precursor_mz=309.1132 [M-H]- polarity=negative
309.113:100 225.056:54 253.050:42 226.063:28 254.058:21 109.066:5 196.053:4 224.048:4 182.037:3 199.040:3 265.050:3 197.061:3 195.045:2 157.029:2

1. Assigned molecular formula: C19H18O4
2. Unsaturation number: 11
3. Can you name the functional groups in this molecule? phenol, benzene ring, furan, prenyl
4. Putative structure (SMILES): CC(C)=CCc1c(O)cc(-c2cc3ccc(O)cc3o2)cc1O
5. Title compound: Moracin C
6. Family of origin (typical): Moraceae
7. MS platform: Orbitrap ID-X, MSn scans merged into one pseudo-MS2
8. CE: merged NCE 20/40/45/60
